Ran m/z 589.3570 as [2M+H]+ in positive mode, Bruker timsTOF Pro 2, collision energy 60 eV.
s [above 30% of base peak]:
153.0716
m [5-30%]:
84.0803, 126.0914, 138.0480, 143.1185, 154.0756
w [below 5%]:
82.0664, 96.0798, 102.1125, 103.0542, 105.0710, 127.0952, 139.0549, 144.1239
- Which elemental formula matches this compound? C16H23FN2O2
- Structure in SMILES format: O(C)c1ccc(F)cc1C(C)NC1CCN(C(C)=O)CC1
